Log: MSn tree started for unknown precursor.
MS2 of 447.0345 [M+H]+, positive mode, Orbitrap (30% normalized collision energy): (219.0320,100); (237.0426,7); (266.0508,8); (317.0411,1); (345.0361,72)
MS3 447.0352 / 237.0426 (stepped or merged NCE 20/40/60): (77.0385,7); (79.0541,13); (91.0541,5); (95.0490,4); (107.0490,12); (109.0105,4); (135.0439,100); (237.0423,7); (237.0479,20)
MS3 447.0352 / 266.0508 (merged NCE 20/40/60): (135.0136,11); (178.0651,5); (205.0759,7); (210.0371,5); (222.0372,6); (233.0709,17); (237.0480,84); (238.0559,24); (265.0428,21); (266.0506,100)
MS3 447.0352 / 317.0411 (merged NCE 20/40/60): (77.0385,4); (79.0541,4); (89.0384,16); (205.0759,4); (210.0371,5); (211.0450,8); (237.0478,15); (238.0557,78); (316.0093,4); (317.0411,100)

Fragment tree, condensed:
C19H16ClN4O3S2+, minus C4H3ClN2O gives C15H13N2O2S2+
Formula	C19H15ClN4O3S2
Smiles	CS(=O)(=O)c1ccc2nc(NC(=O)c3cccc(Cn4cc(Cl)cn4)c3)sc2c1
Name	3-[(4-chloro-1H-pyrazol-1-yl)methyl]-N-[6-(methylsulfonyl)-1,3-benzothiazol-2-yl]benzamide
